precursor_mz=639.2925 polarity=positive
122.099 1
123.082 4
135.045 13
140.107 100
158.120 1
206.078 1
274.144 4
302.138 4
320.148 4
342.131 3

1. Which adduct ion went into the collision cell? [2M+H]+
2. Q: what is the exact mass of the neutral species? 319.1420
3. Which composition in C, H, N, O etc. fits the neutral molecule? C17H21NO5
4. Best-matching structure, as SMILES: C(=O)(O)CCC1CCCCN1C(=O)C1COc2ccccc2O1
5. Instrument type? Bruker timsTOF Pro 2
6. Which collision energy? 60 eV
7. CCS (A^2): 232.4
